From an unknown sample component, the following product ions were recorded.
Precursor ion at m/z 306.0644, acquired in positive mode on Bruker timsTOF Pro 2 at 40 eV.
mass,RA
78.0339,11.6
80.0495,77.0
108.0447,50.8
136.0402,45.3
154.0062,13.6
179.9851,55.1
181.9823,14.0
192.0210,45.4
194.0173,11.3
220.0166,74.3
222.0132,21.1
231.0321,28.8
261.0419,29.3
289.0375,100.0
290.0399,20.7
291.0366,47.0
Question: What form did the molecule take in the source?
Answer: [M+H]+
Question: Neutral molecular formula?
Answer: C14H12ClN3O3
Question: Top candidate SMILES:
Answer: Cn1ccc(C(=O)Nc2cc(Cl)ccc2C(N)=O)cc1=O
